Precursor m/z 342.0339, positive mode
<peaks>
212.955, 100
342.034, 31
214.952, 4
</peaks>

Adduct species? [M+H]+
Determine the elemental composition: C14H16BrNO4
Which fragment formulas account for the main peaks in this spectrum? 212.955 C8H6BrO2+
Inferred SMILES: COc1cc(Br)ccc1C(=O)N1CCC(C(=O)O)CC1
Instrument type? Bruker timsTOF Pro 2
CE: 20 eV
CCS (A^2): 169.8
